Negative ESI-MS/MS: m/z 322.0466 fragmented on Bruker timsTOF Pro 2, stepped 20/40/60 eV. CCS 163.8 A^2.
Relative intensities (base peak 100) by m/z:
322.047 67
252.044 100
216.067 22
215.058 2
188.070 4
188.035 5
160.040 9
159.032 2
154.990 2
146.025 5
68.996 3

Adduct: [M-H]-
Fragments: 252.044 C12H11ClNO3-; 216.067 C12H10NO3-; 160.040 C9H6NO2-
Formula: C13H13ClF3NO3
Rdbe: 6
Smiles: O=C(c1cc(O)ccc1Cl)N1CCCC(O)(C(F)(F)F)C1
Name: 1-(2-chloro-5-hydroxybenzoyl)-3-(trifluoromethyl)piperidin-3-ol
